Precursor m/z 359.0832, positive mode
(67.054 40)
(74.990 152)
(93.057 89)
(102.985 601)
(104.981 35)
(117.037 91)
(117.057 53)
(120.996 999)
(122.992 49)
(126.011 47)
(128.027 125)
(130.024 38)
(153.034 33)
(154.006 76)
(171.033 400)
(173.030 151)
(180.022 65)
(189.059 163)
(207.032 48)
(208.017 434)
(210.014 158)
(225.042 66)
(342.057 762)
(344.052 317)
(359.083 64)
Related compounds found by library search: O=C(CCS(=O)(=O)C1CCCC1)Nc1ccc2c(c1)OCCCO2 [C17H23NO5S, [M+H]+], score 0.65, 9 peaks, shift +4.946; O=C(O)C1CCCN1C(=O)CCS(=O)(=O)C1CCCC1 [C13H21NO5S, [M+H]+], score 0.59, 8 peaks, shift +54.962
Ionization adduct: [M+H]+
Formulas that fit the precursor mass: C15H19ClN2O4S (+1.4 ppm), C21H11FN2O3 (+1.5 ppm), C14H22ClF2O2PS (+6.8 ppm); 137 CHNOPSFCl formulas within 10 ppm
Give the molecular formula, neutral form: C15H19ClN2O4S
Parent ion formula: C15H20ClN2O4S+
Formula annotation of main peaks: 342.057 C15H17ClNO4S+, 208.017 C10H7ClNO2+, 189.059 C8H13O3S+, 171.033 C7H8ClN2O+, 128.027 C6H7ClN+, 120.996 C3H5O3S+, 102.985 C3H3O2S+, 74.990 C2H3OS+
Which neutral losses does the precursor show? H3N (ammonia) to 342.057
Detected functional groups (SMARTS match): amide, sulfone, benzene ring, aryl chloride
Enter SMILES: NC(=O)c1cc(NC(=O)CCS(=O)(=O)C2CCCC2)ccc1Cl
Instrument: Bruker timsTOF Pro 2
CE: 20/40/60 eV combined
Collision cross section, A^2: 176.9
